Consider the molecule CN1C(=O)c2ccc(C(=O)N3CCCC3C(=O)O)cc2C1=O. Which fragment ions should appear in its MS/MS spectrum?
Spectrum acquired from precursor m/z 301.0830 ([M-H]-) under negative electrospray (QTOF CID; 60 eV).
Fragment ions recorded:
Dominant, above 30% of base peak	159.032, 160.041, 199.052
Intermediate, 5-30%	116.050, 145.016, 174.055, 185.032, 227.045
Collision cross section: 172.9
